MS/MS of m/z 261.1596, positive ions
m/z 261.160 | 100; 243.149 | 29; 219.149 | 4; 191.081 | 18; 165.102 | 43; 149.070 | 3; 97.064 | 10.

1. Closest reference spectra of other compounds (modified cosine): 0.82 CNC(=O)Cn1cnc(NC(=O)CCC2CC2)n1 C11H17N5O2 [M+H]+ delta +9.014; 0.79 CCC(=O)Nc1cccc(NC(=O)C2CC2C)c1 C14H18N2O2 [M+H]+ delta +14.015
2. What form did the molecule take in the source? [M+H]+
3. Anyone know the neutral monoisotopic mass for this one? 260.1525
4. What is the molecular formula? C15H20N2O2
5. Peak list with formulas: 243.149 C15H19N2O+, 191.081 C10H11N2O2+, 165.102 C9H13N2O+
6. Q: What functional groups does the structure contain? amide, benzene ring
7. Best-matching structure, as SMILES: CC(=O)Nc1cccc(NC(=O)C2CC2(C)C)c1C
8. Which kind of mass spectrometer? Orbitrap ID-X
9. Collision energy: NCE 20
